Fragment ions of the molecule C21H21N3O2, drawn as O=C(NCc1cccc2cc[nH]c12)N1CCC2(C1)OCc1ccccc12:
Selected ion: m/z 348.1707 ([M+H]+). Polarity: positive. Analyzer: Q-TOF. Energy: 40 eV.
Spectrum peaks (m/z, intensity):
103.054 (3)
117.070 (3)
129.070 (7)
130.066 (100)
131.086 (15)
146.061 (3)
158.097 (16)
159.081 (3)
173.071 (3)
174.055 (7)
176.107 (7)
202.087 (4)
Collision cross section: 188.5
